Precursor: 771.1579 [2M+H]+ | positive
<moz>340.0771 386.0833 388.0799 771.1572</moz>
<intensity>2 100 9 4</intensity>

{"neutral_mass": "385.0751", "formula": "C17H20ClNO5S", "fragments": "386.0833 C17H21ClNO5S+", "smiles": "CS(=O)(=O)c1ccc(Cl)c(C(=O)N2C(C(=O)O)CC3CCCCC32)c1", "instrument": "Bruker timsTOF Pro 2", "collision_energy": "20 eV", "ccs": "258.2"}
